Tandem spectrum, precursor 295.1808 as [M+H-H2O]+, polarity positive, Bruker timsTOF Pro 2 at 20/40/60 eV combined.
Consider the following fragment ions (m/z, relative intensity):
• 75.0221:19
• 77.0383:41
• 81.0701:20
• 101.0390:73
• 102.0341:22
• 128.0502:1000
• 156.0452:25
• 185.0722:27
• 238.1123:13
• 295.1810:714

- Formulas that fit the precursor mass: C19H24N2O2 (+1.0 ppm), C12H24N8S (-1.2 ppm), C14H30FO4P (-8.0 ppm); 26 CHNOPSFCl formulas within 10 ppm
- Formula: C19H24N2O2
- Which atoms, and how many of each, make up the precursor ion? C19H23N2O+
- What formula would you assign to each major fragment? 128.0502 C9H6N+; 77.0383 C6H5+
- Diagnostic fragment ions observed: 77.0383 = phenyl
- Structure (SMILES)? CC(C)CC1(CO)CCCN1C(=O)c1nccc2ccccc12
